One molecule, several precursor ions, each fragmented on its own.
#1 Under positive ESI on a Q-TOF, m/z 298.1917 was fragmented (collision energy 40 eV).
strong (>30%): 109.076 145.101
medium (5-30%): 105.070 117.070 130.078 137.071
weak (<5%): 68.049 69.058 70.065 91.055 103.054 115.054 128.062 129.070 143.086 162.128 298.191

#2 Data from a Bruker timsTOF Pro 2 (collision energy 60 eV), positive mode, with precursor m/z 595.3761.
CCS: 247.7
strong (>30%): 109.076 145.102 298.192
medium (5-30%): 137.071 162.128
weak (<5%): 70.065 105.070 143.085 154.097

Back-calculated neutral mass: 297.1844 from 298.1917 as [M+H]+; 297.1844 from 595.3761 as [2M+H]+.
Predicted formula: C18H23N3O
Formula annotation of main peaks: from the [2M+H]+ precursor, 298.192 C18H24N3O+; 162.128 C11H16N+; 145.102 C11H13+; 137.071 C7H9N2O+; 109.076 C6H9N2+
Structure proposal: C1CCN(C(=O)Cc2c(C)n[nH]c2C)C1c1ccc(C)cc1
